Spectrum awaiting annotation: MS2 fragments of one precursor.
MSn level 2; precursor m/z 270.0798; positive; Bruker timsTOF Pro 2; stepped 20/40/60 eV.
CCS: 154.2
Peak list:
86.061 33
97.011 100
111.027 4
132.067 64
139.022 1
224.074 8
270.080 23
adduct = [M+H]+
formula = C12H15NO4S
smiles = O=C(O)C1CN(C(=O)CCc2cccs2)CCO1
name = 4-[3-(thiophen-2-yl)propanoyl]morpholine-2-carboxylic acid
